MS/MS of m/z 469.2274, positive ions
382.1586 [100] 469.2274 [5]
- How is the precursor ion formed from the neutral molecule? [M+H]+
- Neutral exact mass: 468.2195
- Formula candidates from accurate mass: C33H28N2O (-0.1 ppm), C24H40Cl2F2S (+1.2 ppm), C25H32N4O3S (+1.3 ppm); 99 CHNOPSFCl formulas within 5 ppm
- Composition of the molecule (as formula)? C25H32N4O3S
- Candidate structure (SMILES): COc1ccc(-n2c(NCCCN3CCOCC3)nc3sc4c(c3c2=O)CCCCC4)cc1
- Which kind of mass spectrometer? Orbitrap ID-X
- CE: NCE 30%
